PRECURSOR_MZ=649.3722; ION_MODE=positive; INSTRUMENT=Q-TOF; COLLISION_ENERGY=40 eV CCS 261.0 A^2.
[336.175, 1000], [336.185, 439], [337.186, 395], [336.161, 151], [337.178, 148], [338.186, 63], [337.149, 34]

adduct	[2M+Na]+
formula	C17H23N5O
